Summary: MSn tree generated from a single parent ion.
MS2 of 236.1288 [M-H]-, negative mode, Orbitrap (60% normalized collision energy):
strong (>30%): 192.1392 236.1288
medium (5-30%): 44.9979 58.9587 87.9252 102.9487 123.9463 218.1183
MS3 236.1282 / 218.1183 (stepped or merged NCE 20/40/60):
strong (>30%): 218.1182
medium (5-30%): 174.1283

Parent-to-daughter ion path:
C13H18NO3-, minus H2O gives C13H16NO2-
1. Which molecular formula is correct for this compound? C13H19NO3
2. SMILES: O=C(O)CNC(=O)C12CC3CC(CC(C3)C1)C2
